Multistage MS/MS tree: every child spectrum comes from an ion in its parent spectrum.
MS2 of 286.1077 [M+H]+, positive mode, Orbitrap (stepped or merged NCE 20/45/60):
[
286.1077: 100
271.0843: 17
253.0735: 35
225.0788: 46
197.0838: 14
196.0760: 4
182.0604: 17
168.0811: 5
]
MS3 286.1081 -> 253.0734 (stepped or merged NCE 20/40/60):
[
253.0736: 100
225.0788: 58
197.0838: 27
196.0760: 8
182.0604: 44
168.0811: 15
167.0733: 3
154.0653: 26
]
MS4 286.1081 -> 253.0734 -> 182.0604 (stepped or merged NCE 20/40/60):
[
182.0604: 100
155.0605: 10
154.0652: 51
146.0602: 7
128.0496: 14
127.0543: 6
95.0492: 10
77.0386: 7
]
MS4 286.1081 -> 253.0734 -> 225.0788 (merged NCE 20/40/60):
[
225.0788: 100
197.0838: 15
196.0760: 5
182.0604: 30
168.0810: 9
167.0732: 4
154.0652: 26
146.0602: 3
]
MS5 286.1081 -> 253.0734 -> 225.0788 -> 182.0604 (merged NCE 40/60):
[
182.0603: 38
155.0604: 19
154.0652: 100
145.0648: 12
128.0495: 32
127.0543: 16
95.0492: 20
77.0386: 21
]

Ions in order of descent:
C16H16NO4+ -(CH5O)-> C15H11NO3+ -(CO)-> C14H11NO2+ -(C2H3O)-> C12H8NO+
FORMULA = C16H15NO4
CLASS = Organoheterocyclic compounds > Quinolines and derivatives > Benzoquinolines
SMILES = c1(=O)c2ccccc2n(C)c2cc(OC)c(O)c(OC)c12
